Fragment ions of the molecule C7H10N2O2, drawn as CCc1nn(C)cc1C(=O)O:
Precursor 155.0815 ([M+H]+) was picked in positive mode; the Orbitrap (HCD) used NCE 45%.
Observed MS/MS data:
30-100% at m/z 109.0756 [C6H9N2+].
5-30% at m/z 42.0336 81.0443 [C4H5N2+] 83.0599 [C4H7N2+] 113.0343 [C4H5N2O2+] 155.0810 [C7H11N2O2+].
